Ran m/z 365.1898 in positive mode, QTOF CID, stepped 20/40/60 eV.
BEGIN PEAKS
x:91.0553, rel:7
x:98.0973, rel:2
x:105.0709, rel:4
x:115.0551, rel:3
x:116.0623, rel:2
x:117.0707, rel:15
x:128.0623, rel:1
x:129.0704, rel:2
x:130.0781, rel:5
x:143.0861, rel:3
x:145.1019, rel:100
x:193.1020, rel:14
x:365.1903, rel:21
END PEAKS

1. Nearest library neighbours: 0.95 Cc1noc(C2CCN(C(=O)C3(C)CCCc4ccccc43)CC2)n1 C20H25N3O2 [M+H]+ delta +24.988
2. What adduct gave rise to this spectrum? [M+H]+
3. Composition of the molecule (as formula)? C19H28N2O3S
4. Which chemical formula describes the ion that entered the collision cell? C19H29N2O3S+
5. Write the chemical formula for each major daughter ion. 145.1019 C11H13+; 130.0781 C10H10+; 117.0707 C9H9+; 105.0709 C8H9+; 91.0553 C7H7+
6. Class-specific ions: 91.0553 = benzyl/tropylium
7. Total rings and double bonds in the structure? 7
8. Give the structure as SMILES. CC1(C(=O)N2CCC(CNS(C)(=O)=O)CC2)CCc2ccccc2C1
